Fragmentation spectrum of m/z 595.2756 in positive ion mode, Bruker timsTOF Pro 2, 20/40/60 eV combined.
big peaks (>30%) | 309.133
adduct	[2M+Na]+
formula	C15H18N4O2
fragments	309.133 C15H18N4NaO2+
rdbe	9
